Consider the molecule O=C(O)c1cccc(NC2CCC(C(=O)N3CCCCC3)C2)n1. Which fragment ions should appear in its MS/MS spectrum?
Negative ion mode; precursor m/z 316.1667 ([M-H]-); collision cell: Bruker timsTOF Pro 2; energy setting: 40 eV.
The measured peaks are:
93.047 <100%> <C5H5N2-> / 157.075 <2%> / 159.056 <8%> <C9H7N2O-> / 159.092 <4%> <C10H11N2-> / 178.126 <3%> <C11H16NO-> / 187.089 <12%> <C11H11N2O-> / 272.172 <8%>
Collision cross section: 179.5
